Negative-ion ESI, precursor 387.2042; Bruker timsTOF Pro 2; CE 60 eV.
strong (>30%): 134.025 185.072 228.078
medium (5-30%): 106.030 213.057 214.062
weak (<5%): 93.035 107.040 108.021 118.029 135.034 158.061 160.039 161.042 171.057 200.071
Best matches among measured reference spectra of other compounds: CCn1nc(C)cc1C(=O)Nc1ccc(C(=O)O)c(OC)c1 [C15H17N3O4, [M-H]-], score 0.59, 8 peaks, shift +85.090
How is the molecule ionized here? [M+HCOO]-
Which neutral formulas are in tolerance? C10H28FN8O2P (+0.9 ppm), C19H26N4O2 (+1.2 ppm), C13H31ClN4O4 (+7.6 ppm), C12H31N4O5P (+8.2 ppm); 33 CHNOPSFCl formulas within 10 ppm
Which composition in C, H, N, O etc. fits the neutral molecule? C19H26N4O2
Parent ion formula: C20H27N4O4-
Major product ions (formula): 228.078 C12H10N3O2-, 214.062 C11H8N3O2-, 185.072 C11H9N2O-, 134.025 C7H4NO2-, 118.029 C7H4NO-, 106.030 C6H4NO-
Resolved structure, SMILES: Cc1c(C(=O)Nc2ccc(OCCN3CCC(C)C3)cc2)cnn1C
